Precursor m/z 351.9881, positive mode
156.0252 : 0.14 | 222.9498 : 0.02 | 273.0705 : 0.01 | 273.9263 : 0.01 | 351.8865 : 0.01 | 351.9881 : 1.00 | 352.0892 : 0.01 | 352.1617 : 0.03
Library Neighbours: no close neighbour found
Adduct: [M+H]+
Neutral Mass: 350.9819
Formula: C14H8BrF2N3O
Fragments: 156.0252 C7H4F2NO+
Smiles: Nc1ccc(F)c(C(=O)c2c[nH]c3ncc(Br)cc23)c1F
Instrument: Orbitrap ID-X
Collision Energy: NCE 20
